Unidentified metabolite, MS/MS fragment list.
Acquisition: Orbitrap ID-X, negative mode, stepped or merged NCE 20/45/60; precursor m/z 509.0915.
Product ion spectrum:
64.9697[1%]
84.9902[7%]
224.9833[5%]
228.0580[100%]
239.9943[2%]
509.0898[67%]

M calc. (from [M-H]-): 509.0915 + 1.0073 = 510.0988 Da
Considering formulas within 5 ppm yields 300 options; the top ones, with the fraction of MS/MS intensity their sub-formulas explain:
C14H20ClF5N8O3S 0.0 ppm, 100%
C13H20F5N8O4PS +0.3 ppm, 100%
C22H18F4N4O4S +0.6 ppm, 100%
C24H22ClF3N2O3S -0.8 ppm, 100%
Both C24H22ClF3N2O3S and C22H18F4N4O4S account for the product ions equally. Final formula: C24H22ClF3N2O3S (-0.8 ppm, RDBE 13).
Sub-formulas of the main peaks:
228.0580 C14H11ClN-, loss of C10H10F3NO3S
84.9902 CF3O-, loss of C23H21ClN2O2S
Matched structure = RTC-5, C24H22ClF3N2O3S, O=S(=O)(NCCCN1c2ccccc2CCc2ccc(Cl)cc21)c1ccc(OC(F)(F)F)cc1
